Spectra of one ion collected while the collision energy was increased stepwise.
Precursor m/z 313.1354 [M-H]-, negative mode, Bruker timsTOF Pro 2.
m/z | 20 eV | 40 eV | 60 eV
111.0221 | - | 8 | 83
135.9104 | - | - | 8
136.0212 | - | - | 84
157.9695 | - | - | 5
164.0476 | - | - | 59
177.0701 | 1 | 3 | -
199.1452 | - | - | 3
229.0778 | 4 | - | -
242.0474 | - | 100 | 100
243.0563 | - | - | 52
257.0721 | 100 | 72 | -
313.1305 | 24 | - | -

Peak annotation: 136.0212 C7H3FNO-
What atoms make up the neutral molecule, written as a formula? C18H19FN2O2
Identify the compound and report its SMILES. Cc1cncc(C(=O)NC2CC(C)(C)Oc3cc(F)ccc32)c1
